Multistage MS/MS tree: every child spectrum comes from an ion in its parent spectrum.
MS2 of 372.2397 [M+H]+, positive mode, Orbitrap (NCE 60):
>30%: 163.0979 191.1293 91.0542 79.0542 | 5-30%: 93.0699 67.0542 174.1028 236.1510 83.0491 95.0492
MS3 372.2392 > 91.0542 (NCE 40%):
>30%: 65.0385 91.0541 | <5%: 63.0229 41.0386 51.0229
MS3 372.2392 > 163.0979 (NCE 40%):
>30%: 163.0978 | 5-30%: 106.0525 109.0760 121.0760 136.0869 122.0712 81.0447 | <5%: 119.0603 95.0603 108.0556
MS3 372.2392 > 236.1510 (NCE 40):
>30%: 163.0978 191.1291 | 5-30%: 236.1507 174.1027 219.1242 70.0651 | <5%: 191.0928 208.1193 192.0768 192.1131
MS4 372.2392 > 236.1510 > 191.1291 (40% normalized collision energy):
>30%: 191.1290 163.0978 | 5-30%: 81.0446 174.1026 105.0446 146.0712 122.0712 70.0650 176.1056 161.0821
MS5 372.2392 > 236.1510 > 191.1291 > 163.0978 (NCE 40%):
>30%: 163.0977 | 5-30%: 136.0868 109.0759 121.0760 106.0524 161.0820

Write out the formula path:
C20H30N5O2+ -(C13H23N5O2)-> C7H7+
C20H30N5O2+ -(C12H19NO2)-> C8H11N4+
C20H30N5O2+ -(C9H12O)-> C11H18N5O+ -(CH3NO)-> C10H15N4+ -(C2H4)-> C8H11N4+
Question: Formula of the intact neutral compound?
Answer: C20H29N5O2
Question: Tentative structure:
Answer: Cc1nc(C(=O)N2CC=CCC23CCOCC3)nc(N2CCC(N)C2)c1C
